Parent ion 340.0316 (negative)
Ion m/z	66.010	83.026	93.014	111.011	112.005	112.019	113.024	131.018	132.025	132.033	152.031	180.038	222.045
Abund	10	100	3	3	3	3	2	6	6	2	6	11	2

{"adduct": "[M-H]-", "candidate_formulas": "C12H9F2N5O3S (-1.6 ppm), C10H3F4N9O (-2.3 ppm), C14H12FNO6S (+5.7 ppm), C17H11NO5S (+9.0 ppm), C12H4FN9O3 (-9.5 ppm); 106 CHNOPSFCl formulas within 10 ppm", "formula": "C12H9F2N5O3S", "fragments": "180.038 C8H4F2N3-, 93.014 C6H2F-, 66.010 C2N3-", "rdbe": "10", "smiles": "Cc1nc(CS(=O)(=O)c2nc(-c3cc(F)cc(F)c3)n[nH]2)no1", "instrument": "Bruker timsTOF Pro 2", "collision_energy": "60 eV", "ccs": "171.8"}
